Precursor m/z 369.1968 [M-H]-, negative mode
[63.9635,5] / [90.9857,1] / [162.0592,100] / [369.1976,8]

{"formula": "C17H30N4O3S", "rdbe": "5", "smiles": "CC(C)Cn1ncc(NC(=O)N2CCS(=O)(=O)CC(C)C2)c1C(C)C", "instrument": "Bruker timsTOF Pro 2", "collision_energy": "20/40/60 eV combined", "ccs": "193.5"}
